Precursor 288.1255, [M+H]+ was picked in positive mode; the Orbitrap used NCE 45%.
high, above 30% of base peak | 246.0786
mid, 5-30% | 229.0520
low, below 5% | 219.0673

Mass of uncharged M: 287.1182
Candidate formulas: C14H14FN5O (-0.1 ppm), C8H22ClN5O2S (-0.2 ppm), C13H21NO4S (-3.2 ppm), C17H13N5 (+3.9 ppm), C13H18FNO5 (+4.6 ppm); 13 CHNOPSFCl formulas within 5 ppm
Formula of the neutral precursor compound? C14H14FN5O
Fragment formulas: 246.0786 C11H9FN5O+, 229.0520 C11H6FN4O+
SMILES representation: CC(C)Oc1ccc(-c2[nH]nc3ncnc(N)c23)cc1F
